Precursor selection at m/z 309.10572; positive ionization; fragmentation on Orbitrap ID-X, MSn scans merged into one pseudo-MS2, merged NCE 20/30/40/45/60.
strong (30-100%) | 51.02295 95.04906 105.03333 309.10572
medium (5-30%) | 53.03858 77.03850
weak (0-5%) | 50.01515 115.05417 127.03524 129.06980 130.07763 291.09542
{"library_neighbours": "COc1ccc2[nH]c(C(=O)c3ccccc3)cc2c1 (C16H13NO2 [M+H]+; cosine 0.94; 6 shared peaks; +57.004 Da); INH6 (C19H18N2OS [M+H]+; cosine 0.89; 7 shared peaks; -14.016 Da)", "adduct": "[M+H]+", "formula": "C18H16N2OS", "name": "INH1", "smiles": "Cc1ccc(-c2csc(NC(=O)c3ccccc3)n2)c(C)c1"}
